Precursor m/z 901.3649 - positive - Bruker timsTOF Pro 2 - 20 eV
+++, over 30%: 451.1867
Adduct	[2M+H]+
Formula	C25H26N2O6
Fragments	451.1867 C25H27N2O6+
